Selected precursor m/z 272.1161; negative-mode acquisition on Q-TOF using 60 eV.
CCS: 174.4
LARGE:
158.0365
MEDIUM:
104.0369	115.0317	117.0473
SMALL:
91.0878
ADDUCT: [M-H]-
CANDIDATE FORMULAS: C13H15N5O2 (+2.9 ppm), C9H20FNO7 (+3.6 ppm), C7H17F2N5O4 (-5.4 ppm); 17 CHNOPSFCl formulas within 10 ppm
FORMULA: C13H15N5O2
NAME: N-[3-(1-methyl-1H-1,2,3,4-tetrazol-5-yl)phenyl]oxolane-2-carboxamide
SMILES: Cn1nnnc1-c1cccc(NC(=O)C2CCCO2)c1
